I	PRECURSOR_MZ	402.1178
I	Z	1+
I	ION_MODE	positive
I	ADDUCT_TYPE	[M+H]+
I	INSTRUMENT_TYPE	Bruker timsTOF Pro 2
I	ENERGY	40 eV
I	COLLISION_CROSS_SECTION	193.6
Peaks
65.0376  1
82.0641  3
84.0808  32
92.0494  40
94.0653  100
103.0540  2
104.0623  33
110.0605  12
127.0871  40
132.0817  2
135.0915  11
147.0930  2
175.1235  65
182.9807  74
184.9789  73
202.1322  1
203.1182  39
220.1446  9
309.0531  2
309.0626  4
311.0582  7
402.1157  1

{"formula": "C20H24BrN3O", "smiles": "CC(NC(=O)C1CCCN(Cc2cccnc2)C1)c1ccc(Br)cc1"}
